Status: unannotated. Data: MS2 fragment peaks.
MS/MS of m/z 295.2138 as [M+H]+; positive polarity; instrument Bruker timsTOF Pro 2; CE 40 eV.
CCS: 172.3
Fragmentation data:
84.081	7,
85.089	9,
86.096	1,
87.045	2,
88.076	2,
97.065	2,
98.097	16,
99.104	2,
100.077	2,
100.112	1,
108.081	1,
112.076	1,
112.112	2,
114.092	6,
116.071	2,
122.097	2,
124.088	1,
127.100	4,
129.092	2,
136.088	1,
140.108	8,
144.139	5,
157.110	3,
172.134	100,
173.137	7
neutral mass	294.2056
precursor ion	C15H27N4O2+
fragments	172.134 C9H18NO2+, 98.097 C6H12N+, 85.089 C5H11N+
diagnostic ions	100.077 = methylene-morpholinium
formula	C15H26N4O2
rdbe	5
groups	methoxy; tertiary amine; morpholine
smiles	COCC1CN(Cc2nnc(C3CC3)n2C)CC(C)(C)O1
name	4-[(5-cyclopropyl-4-methyl-4H-1,2,4-triazol-3-yl)methyl]-6-(methoxymethyl)-2,2-dimethylmorpholine
